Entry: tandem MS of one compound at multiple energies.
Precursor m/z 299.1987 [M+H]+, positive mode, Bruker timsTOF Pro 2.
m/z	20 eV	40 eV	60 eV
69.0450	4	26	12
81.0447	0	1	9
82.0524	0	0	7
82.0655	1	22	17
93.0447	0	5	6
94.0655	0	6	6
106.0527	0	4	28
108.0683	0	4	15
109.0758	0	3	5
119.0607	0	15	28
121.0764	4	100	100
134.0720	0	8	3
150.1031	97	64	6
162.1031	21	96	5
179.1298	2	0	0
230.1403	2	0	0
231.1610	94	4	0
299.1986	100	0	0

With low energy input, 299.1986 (C16H23N6+) is the prominent product ion; with high energy input, 121.0764 (C7H9N2+) is.
Fragments: 231.1610 C13H19N4+, 162.1031 C9H12N3+, 150.1031 C8H12N3+, 121.0764 C7H9N2+, 119.0607 C7H7N2+, 108.0683 C6H8N2+, 106.0527 C6H6N2+, 82.0655 C5H8N+
Formula: C16H22N6
Smiles: c1c[nH]c(C2CCCN2Cc2nnc(C3CC3)n2C2CC2)n1
